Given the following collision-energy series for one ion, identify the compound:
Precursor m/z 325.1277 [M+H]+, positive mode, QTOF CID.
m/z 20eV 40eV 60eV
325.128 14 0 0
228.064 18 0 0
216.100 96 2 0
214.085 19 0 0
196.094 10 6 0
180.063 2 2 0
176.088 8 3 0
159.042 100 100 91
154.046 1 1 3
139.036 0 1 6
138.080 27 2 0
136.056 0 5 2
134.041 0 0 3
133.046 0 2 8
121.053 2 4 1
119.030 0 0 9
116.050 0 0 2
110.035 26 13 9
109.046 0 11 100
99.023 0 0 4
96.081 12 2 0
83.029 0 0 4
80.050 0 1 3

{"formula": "C15H15F3N4O", "smiles": "Cc1n[nH]nc1C(=O)N(Cc1ccccc1C(F)(F)F)C1CC1", "name": "N-cyclopropyl-5-methyl-N-{[2-(trifluoromethyl)phenyl]methyl}-2H-1,2,3-triazole-4-carboxamide"}
